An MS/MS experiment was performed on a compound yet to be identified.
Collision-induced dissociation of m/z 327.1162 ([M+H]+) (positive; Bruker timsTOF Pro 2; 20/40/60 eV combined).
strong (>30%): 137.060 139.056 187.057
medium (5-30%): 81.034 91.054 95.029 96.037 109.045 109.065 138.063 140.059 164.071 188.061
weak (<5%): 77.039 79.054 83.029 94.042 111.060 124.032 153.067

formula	C15H16F2N2O4
groups	methoxy; urea; benzene ring; furan
smiles	COc1ccc(CNC(=O)NCc2ccco2)c(OC(F)F)c1
